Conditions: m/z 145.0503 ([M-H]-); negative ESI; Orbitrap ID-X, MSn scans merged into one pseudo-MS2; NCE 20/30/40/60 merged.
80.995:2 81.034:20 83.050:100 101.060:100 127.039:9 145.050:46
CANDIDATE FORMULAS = C6H10O4 (-2.3 ppm)
FORMULA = C6H10O4
PRECURSOR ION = C6H9O4-
CLASS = Fatty Acyls / Fatty acids and conjugates
NP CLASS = Fatty acids > Fatty Acids and Conjugates
SMILES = O=C(O)CCCCC(=O)O
NAME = adipic acid
